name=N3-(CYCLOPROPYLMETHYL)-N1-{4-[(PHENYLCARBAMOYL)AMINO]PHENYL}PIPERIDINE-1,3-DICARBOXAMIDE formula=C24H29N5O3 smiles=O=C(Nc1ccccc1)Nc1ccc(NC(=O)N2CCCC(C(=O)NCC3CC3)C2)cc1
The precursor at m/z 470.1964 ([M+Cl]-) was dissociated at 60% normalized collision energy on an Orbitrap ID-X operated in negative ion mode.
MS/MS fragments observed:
92.0500[0.021] C6H6N-
112.0762[0.107] C6H10NO-
133.0401[0.111] C7H5N2O-
181.1338[1.000] C10H17N2O-
